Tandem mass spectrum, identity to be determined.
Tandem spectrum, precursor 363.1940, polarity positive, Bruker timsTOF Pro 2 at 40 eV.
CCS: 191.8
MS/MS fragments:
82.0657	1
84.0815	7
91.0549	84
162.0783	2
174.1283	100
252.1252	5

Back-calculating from [M+H]+, 363.1940 - 1.0073 yields a neutral mass of 362.1867 Da.
A 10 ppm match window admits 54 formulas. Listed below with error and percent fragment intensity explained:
C17H23FN6O2 +0.2 ppm, 100%
C18H27N4O2P -1.2 ppm, 100%
C19H27ClN4O -1.7 ppm, 100%
C20H22N6O +3.4 ppm, 100%
Fragment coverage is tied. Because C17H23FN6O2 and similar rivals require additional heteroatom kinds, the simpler C20H22N6O is chosen (+3.4 ppm; RDBE 13).
Assign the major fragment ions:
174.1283 C12H16N+, loss of C8H7N5O
91.0549 C7H7+, loss of C13H16N6O; benzyl/tropylium
84.0815 C5H10N+, loss of C15H13N5O; tetrahydropyridinium (piperidine type)
Annotation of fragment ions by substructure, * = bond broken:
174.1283 *C1CCCCN1Cc1ccccc1
91.0549 *Cc1ccccc1
84.0815 *C1CCCCN1*
Hence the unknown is C1CCCC(C(=O)Nc2cnn(-c3ncccn3)c2)N1Cc1ccccc1, corresponding to C20H22N6O.
Positional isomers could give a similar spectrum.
